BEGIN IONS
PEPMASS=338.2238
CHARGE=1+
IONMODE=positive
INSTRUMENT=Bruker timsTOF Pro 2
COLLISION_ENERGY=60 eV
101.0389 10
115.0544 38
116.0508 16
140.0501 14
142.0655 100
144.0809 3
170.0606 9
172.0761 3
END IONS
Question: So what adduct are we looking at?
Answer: [M+H]+
Question: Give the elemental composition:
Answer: C21H27N3O
Question: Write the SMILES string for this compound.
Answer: Cc1nc2ccccc2cc1C(=O)N1CCCN(C2CCCC2)CC1
